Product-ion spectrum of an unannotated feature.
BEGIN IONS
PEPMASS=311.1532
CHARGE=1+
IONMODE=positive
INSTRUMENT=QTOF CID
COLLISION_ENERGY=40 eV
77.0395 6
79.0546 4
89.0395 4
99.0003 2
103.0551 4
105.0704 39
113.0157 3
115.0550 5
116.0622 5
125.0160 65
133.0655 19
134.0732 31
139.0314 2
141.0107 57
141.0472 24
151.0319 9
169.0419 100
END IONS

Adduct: [M+H]+
Formula: C16H23ClN2O2
Smiles: c1cc(Cl)c(CN2CCCN(C(C)=O)CC2)c(OCC)c1
